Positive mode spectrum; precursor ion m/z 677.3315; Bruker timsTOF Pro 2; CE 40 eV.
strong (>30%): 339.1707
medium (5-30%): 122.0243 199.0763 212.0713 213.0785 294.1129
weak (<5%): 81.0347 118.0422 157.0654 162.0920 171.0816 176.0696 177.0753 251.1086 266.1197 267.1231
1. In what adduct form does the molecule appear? [2M+H]+
2. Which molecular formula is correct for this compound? C20H22N2O3
3. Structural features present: amide, tertiary amine, benzene ring, furan
4. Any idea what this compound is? 4-[(dimethylamino)methyl]-N,N-bis[(furan-2-yl)methyl]benzamide
5. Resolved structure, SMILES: CN(C)Cc1ccc(C(=O)N(Cc2ccco2)Cc2ccco2)cc1
